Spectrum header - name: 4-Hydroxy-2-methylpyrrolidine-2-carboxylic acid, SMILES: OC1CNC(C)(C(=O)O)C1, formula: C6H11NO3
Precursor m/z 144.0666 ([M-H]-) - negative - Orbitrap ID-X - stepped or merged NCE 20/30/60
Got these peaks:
tall (30-100%) at m/z 144.0659 [C6H10NO3-].
medium (5-30%) at m/z 80.0500 [C5H6N-]; 98.0606 [C5H8NO-]; 142.0502.
short (0-5%) at m/z 85.0289 [C4H5O2-]; 126.0554 [C6H8NO2-].
